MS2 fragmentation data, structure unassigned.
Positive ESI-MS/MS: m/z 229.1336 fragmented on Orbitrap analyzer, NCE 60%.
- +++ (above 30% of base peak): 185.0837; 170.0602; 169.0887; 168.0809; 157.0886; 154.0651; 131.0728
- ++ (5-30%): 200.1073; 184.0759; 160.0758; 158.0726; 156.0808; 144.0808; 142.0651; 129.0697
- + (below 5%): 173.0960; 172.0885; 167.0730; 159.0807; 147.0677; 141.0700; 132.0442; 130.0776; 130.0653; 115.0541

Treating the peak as [M+H]+ leaves a neutral of 229.1336 - 1.0073 = 228.1263 Da.
How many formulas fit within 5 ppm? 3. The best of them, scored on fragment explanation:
C14H16N2O +0.3 ppm, 100%
C6H18ClFN6 -1.0 ppm, 25%
C11H17FN2O2 -4.7 ppm, 0%
No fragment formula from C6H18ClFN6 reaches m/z 168.0809, yet C14H16N2O explains it as C12H10N+.
The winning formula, C14H16N2O, shows a +0.3 ppm deviation and RDBE 8.
Candidate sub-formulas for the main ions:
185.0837 C12H11NO+, loss of C2H6N
170.0602 C11H8NO+, loss of C3H9N
168.0809 C12H10N+, loss of C2H7NO
157.0886 C11H11N+, loss of C3H6NO
154.0651 C11H8N+, loss of C3H9NO
Fragment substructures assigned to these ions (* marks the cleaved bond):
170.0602 *C=C(*)c1c[nH]c2ccc(OC)cc12
Structural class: Indoles
These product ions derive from COc1ccc2[nH]cc(C3=CCNCC3)c2c1, molecular formula C14H16N2O.
